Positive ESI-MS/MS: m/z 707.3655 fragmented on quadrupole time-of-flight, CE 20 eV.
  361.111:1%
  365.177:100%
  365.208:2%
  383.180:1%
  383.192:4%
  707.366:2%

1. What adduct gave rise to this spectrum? [2M+Na]+
2. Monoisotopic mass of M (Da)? 342.1867
3. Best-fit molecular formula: C16H24F2N4O2
